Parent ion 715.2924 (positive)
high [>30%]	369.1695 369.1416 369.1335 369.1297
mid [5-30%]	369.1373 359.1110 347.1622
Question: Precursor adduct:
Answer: [2M+Na]+
Question: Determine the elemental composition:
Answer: C16H21F3N2O3
Question: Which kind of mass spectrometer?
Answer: Bruker timsTOF Pro 2
Question: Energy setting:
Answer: 40 eV
Question: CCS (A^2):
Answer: 257.0
